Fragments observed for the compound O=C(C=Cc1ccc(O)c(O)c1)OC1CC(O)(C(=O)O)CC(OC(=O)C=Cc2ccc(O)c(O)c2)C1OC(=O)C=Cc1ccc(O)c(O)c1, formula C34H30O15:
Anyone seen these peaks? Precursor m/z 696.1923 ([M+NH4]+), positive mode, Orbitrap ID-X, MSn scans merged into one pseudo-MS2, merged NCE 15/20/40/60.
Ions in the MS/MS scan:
63.023 (19)
77.039 (7)
79.054 (7)
89.038 (100)
95.049 (3)
107.049 (6)
117.033 (35)
135.044 (33)
145.028 (33)
163.039 (86)
319.081 (3)
499.125 (8)
